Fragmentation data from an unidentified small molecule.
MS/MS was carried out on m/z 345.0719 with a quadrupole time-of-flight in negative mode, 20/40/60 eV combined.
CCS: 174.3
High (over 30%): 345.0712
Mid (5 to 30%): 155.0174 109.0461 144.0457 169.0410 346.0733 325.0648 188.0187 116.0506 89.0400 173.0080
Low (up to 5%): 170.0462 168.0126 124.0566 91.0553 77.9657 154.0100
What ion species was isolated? [M-H]-
Precursor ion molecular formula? C17H14FN2O3S-
Which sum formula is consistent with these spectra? C17H15FN2O3S
Notes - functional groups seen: sulfonamide, benzene ring, pyridine, aryl fluoride
Predicted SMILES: Cc1ccc(F)c(S(=O)(=O)NCc2cc(=O)[nH]c3ccccc23)c1
